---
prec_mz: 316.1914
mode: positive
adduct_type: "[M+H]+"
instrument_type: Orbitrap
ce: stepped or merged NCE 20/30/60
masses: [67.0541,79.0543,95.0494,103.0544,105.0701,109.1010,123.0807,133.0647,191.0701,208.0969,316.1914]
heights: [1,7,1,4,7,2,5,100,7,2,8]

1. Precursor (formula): C19H26NO3+
2. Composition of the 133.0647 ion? C9H9O+
3. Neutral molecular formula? C19H25NO3
4. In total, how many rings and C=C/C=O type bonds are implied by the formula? 8
5. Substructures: ester, amide, benzene ring
6. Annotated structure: C1CC=C(CCNC(=O)COC(=O)c2ccc(CC)cc2)CC1
